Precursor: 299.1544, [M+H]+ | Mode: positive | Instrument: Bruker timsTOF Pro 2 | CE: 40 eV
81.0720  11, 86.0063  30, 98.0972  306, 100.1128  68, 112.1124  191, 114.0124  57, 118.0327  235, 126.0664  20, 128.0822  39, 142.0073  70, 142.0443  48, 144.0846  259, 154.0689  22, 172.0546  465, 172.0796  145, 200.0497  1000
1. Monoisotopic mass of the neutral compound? 298.1463
2. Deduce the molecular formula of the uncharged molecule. C13H22N4O2S
3. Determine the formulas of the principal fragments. 200.0497 C7H10N3O2S+; 172.0546 C6H10N3OS+; 144.0846 C7H14NS+; 118.0327 C4H8NOS+; 98.0972 C6H12N+
4. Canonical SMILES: COCCn1cnnc1SCC(=O)N1CCCC(C)C1
